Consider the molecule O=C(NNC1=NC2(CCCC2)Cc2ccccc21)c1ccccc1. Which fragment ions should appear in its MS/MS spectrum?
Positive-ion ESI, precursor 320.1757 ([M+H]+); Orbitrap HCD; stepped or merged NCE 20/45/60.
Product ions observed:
pk 320.176 100, pk 105.033 41, pk 182.096 13, pk 302.165 12, pk 119.060 10, pk 165.070 9, pk 95.049 8, pk 303.149 6, pk 167.086 6, pk 137.071 5, pk 167.073 4, pk 234.103 4
